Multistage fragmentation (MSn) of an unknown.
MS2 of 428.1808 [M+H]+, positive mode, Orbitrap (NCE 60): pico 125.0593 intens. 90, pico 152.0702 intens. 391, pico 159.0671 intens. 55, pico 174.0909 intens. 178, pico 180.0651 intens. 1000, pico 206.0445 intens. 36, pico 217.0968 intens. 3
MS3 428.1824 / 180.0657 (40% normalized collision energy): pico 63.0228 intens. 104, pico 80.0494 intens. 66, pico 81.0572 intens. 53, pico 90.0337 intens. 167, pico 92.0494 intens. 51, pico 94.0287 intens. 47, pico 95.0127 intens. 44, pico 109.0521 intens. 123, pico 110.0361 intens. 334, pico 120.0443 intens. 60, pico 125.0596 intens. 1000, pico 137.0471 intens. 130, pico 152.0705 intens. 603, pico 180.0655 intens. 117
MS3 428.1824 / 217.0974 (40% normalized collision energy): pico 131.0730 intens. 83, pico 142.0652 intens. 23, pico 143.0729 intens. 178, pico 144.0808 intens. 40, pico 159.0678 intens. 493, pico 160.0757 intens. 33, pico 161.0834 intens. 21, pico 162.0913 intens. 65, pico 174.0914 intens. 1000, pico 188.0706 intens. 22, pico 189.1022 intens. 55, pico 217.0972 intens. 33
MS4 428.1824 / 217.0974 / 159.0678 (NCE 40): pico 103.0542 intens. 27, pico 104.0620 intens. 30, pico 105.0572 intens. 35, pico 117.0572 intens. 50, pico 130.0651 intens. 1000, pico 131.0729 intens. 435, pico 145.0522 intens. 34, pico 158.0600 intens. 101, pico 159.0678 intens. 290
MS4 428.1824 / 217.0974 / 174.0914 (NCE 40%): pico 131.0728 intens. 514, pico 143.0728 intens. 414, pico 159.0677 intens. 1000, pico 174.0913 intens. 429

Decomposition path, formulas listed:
C22H26N3O6+, minus C13H16N2O3 gives C9H10NO3+
C22H26N3O6+, minus C10H13NO4 gives C12H13N2O2+, minus C2H4NO gives C10H9NO+
C22H26N3O6+, minus C10H13NO4 gives C12H13N2O2+, minus CHNO gives C11H12NO+
{"formula": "C22H25N3O6", "smiles": "COC(=O)c1cc(OC)c(OC)cc1NC(=O)NCCc1c[nH]c2ccc(OC)cc12"}
